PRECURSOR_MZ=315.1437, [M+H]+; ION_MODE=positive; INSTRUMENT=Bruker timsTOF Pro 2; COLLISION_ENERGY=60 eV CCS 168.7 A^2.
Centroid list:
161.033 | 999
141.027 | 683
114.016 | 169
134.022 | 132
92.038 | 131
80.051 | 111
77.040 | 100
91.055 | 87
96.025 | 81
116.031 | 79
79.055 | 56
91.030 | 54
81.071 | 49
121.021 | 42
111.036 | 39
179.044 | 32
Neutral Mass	314.1354
Precursor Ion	C14H18F3N4O+
Fragments	161.033 C6H4F3N2+; 81.071 C6H9+
Formula	C14H17F3N4O
Name	6-[4-methyl-6-(trifluoromethyl)pyrimidine-2-carbonyl]-6-azaspiro[3.4]octan-8-amine
Smiles	Cc1cc(C(F)(F)F)nc(C(=O)N2CC(N)C3(CCC3)C2)n1
